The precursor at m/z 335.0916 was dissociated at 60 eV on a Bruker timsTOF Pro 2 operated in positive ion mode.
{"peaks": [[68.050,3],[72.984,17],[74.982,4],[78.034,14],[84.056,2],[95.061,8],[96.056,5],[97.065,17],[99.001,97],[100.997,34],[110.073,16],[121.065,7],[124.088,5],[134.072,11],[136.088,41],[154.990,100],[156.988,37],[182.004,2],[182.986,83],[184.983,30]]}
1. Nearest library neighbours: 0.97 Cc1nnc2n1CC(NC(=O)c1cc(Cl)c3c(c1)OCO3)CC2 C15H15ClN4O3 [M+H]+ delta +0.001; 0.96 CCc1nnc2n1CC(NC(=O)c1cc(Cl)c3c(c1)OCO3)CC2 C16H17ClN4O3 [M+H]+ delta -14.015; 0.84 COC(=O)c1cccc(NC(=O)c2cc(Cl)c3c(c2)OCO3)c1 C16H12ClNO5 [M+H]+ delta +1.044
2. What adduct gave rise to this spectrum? [M+H]+
3. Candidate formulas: C12H15F5O5 (+1.1 ppm), C15H15ClN4O3 (+3.2 ppm), C9H13F2N8O2P (-7.2 ppm); 100 CHNOPSFCl formulas within 10 ppm
4. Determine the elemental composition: C15H15ClN4O3
5. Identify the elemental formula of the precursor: C15H16ClN4O3+
6. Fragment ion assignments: 182.986 C8H4ClO3+, 154.990 C7H4ClO2+, 99.001 C5H4Cl+
7. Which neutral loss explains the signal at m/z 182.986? C7H12N4
8. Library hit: 7-chloro-N-{2-methyl-5H,6H,7H,8H-[1,2,4]triazolo[1,5-a]pyridin-6-yl}-1,3-dioxaindane-5-carboxamide
9. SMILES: Cc1nc2n(n1)CC(NC(=O)c1cc(Cl)c3c(c1)OCO3)CC2
